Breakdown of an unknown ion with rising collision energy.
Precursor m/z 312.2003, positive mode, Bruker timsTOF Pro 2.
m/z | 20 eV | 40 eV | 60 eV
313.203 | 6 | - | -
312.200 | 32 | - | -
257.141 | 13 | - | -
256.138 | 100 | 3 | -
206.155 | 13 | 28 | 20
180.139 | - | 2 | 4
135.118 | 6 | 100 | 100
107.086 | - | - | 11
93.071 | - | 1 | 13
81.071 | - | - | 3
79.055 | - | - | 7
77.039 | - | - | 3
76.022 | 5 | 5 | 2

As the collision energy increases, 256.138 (C13H22NO2S+) gives way to 135.118 (C10H15+) as the dominant ion.
1. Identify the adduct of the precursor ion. [M+H]+
2. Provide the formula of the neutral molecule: C17H29NO2S
3. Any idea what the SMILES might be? CC(C)(C)S(=O)CCNC(=O)C12CC3CC(CC(C3)C1)C2
